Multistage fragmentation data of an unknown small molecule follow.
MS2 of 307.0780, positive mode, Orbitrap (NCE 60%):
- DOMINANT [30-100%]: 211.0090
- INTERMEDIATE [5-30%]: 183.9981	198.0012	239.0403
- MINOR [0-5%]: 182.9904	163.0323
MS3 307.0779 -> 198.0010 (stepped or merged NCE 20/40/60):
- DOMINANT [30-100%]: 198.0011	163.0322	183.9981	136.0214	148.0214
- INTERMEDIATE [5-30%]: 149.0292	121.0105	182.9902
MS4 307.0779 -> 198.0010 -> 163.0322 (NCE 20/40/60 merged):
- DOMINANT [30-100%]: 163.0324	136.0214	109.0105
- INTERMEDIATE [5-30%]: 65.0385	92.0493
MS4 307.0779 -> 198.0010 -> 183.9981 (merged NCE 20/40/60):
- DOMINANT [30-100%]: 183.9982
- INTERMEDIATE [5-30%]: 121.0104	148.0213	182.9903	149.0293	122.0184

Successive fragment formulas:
C14H16ClN4S+ -(C6H9N2)-> C8H7ClN2S+ -(Cl)-> C8H7N2S+
C14H16ClN4S+ -(C6H9N2)-> C8H7ClN2S+ -(N)-> C8H7ClNS+
Question: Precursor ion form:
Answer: [M+H]+
Question: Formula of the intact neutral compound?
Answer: C14H15ClN4S
Question: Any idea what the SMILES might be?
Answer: C(CCn1ccnc1)Nc1nc2c(C)cc(Cl)cc2s1
